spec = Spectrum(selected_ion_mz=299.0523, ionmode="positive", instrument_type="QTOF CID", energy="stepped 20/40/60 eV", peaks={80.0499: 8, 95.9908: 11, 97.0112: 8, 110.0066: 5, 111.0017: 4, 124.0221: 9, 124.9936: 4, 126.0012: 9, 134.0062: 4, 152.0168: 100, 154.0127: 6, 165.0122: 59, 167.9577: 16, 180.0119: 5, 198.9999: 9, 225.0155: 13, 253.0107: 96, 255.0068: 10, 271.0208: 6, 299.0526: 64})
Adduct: [M+H]+
Candidate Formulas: C8H11FN2O9 (+0.6 ppm), C12H14N2O3S2 (+1.5 ppm), C7H9F3N6O2S (-3.2 ppm); 66 CHNOPSFCl formulas within 10 ppm
Formula: C12H14N2O3S2
Smiles: C(=O)(OCC)C(C)Sc1nc2ccsc2c(=O)n1C
